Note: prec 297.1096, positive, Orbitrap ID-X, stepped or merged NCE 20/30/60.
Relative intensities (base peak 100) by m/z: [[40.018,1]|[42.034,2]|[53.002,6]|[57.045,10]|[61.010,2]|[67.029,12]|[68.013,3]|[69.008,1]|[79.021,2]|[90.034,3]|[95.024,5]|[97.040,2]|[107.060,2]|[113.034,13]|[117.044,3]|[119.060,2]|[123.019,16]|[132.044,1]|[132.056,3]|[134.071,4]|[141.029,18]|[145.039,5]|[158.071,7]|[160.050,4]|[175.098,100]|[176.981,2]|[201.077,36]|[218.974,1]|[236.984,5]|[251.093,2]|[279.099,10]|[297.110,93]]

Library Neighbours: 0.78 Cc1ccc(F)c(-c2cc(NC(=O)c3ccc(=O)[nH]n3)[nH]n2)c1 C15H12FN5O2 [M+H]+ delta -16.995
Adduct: [M+H]+
Candidate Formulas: C14H12N6O2 (+0.5 ppm), C12H21ClO6 (-1.2 ppm), C10H17FN2O7 (+1.2 ppm), C9H15F3N6S (-2.6 ppm); 23 CHNOPSFCl formulas within 5 ppm
Formula: C14H12N6O2
Fragments: 279.099 C14H11N6O+; 201.077 C10H9N4O+; 175.098 C9H11N4+; 158.071 C9H8N3+; 123.019 C5H3N2O2+; 95.024 C4H3N2O+; 67.029 C3H3N2+
Groups: amide, benzene ring
Smiles: Cc1nc(-c2cccc(NC(=O)c3ccc(=O)[nH]n3)c2)n[nH]1
